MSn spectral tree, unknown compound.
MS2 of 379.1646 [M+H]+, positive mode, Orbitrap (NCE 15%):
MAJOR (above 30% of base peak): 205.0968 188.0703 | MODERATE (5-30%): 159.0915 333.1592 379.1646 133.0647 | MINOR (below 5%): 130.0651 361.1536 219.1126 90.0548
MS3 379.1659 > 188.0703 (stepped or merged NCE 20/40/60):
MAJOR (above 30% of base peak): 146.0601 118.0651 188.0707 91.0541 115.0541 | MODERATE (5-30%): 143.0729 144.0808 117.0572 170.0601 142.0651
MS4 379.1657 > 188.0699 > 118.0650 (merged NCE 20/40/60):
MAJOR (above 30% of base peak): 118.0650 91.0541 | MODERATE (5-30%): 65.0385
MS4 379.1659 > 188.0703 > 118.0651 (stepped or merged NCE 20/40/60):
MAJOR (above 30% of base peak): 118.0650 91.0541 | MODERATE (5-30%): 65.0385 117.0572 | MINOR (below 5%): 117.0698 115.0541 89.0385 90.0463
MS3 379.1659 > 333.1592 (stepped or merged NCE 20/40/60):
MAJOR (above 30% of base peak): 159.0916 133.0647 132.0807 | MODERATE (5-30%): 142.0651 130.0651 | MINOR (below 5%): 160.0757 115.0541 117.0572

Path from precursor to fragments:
C22H23N2O4+ -(C11H13NO2)-> C11H10NO2+ -(C3H2O2)-> C8H8N+
C22H23N2O4+ -(C11H13NO2)-> C11H10NO2+ -(C3H2O2)-> C8H8N+
C22H23N2O4+ -(CH2O2)-> C21H21N2O2+
Formula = C22H22N2O4
Class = Carboxylic acids and derivatives
Smiles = O=C(CCc1ccc2c(c1)CCO2)NC(Cc1c[nH]c2ccccc12)C(=O)O
